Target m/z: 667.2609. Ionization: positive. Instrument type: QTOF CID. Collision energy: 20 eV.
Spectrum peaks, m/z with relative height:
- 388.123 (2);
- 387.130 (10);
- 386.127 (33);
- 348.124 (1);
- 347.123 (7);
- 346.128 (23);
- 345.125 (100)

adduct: [2M+Na]+
formula: C16H22N2O3S
rdbe: 7
